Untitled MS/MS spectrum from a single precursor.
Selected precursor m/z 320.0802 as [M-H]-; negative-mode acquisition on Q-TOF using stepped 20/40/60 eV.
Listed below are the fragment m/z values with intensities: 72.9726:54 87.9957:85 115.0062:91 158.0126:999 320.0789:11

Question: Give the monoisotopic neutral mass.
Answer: 321.0880
Question: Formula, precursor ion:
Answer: C15H15ClN3O3-
Question: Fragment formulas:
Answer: 158.0126 C5H5ClN3O-; 115.0062 C4H4ClN2-
Question: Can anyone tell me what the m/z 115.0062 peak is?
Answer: C4H4ClN2-
Question: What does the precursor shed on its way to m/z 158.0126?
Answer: C10H10O2
Question: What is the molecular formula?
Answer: C15H16ClN3O3
Question: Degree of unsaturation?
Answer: 9
Question: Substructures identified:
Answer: carboxylic acid; amide; benzene ring; pyrazole; aryl chloride
Question: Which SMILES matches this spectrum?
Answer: Cn1ncc(Cl)c1C(=O)NCC(C)(C(=O)O)c1ccccc1
